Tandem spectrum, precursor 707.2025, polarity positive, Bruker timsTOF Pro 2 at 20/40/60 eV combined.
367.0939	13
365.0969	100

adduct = [2M+Na]+
neutral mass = 342.1072
formula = C15H22N2O3S2
